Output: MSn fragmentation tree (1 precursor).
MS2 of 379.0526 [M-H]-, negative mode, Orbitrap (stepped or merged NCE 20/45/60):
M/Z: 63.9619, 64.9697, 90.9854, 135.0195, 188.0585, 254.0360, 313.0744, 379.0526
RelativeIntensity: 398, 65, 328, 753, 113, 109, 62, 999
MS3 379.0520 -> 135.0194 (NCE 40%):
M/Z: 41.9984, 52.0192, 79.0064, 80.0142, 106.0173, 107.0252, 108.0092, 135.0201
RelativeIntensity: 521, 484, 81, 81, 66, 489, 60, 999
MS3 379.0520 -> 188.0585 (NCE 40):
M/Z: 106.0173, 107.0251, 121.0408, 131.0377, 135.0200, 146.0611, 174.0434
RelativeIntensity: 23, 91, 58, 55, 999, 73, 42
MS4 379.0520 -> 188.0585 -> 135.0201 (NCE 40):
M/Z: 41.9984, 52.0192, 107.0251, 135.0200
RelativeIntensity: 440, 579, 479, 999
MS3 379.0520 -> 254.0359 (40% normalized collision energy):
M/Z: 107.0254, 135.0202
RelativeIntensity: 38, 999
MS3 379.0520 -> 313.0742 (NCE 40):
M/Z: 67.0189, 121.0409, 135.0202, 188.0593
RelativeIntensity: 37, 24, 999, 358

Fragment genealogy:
C17H16ClN2O4S- -(C11H13ClO2S)-> C6H3N2O2-
C17H16ClN2O4S- -(C7H8ClO2S)-> C10H8N2O2- -(C4H5)-> C6H3N2O2-
C17H16ClN2O4S- -(H2O2S)-> C17H14ClN2O2-
Question: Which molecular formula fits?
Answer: C17H17ClN2O4S
Question: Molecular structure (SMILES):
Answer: O=C(Nc1ccc(=O)n(Cc2ccccc2Cl)c1)C1CCS(=O)(=O)C1
